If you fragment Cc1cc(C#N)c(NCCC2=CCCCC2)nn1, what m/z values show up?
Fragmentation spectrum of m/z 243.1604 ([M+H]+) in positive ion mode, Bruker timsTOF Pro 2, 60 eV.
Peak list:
{"mz": 67.055, "int": 727},{"mz": 79.029, "int": 417},{"mz": 79.055, "int": 457},{"mz": 91.030, "int": 1000},{"mz": 92.037, "int": 603},{"mz": 120.056, "int": 659},{"mz": 135.067, "int": 462},{"mz": 147.067, "int": 590}
Ion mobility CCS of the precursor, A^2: 157.4
